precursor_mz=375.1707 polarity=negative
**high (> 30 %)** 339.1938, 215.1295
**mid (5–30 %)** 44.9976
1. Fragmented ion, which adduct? [M+Cl]-
2. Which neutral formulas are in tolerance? C18H24N6O (+0.4 ppm), C10H26ClFN10 (-0.4 ppm), C17H34ClFOS (+3.0 ppm), C16H34FO2PS (+3.5 ppm); 19 CHNOPSFCl formulas within 5 ppm
3. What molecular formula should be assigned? C18H24N6O
4. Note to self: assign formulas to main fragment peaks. 339.1938 C18H23N6O-, 215.1295 C12H15N4-
5. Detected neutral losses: ClH (hydrogen chloride) to 339.1938
6. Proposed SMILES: CCCC(CCC)C(=O)Nc1c(C#N)cnn1-c1nc(C)cc(C)n1
7. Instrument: Orbitrap ID-X
8. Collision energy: NCE 20%
